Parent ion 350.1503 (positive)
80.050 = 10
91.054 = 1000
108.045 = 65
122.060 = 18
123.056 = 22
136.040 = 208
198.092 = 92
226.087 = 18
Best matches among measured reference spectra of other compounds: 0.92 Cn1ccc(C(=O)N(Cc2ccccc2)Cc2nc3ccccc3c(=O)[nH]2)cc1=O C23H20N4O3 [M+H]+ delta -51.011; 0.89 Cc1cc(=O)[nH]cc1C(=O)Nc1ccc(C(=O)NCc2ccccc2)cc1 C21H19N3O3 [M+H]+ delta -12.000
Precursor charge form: [M+H]+
Which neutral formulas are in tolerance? C20H19N3O3 (+1.1 ppm), C9H22ClF2N7O3 (-3.0 ppm), C12H26ClF2N3O2S (+8.0 ppm); 65 CHNOPSFCl formulas within 10 ppm
So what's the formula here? C20H19N3O3
Is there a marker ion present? 91.054 = benzyl/tropylium
Substructures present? amide; benzene ring; pyridine
Candidate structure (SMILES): Cc1ccc(C(=O)NCc2cccnc2OCc2ccccc2)c(=O)[nH]1
Which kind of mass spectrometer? Bruker timsTOF Pro 2
Collision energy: 40 eV
Collision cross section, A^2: 186.7
